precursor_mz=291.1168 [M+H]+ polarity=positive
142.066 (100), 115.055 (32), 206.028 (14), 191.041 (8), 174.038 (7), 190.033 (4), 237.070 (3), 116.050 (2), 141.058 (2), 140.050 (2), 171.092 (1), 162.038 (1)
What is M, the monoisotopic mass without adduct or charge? 290.1089
Formula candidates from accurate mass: C15H18N2O2S (+2.2 ppm), C10H13F3N6O (-2.7 ppm), C17H16F2O2 (-8.0 ppm), C7H17ClF2N6O2 (+8.8 ppm), C9H18ClF3N4O (-9.0 ppm); 37 CHNOPSFCl formulas within 10 ppm
State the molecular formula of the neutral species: C15H18N2O2S
Annotate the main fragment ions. 237.070 C11H13N2O2S+, 206.028 C10H8NO2S+, 190.033 C10H8NOS+, 142.066 C10H8N+
Write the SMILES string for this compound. Cc1cnc2c(S(=O)(=O)N(C)CC3CC3)cccc2c1
Instrument: Bruker timsTOF Pro 2
Energy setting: 40 eV
CCS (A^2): 164.7
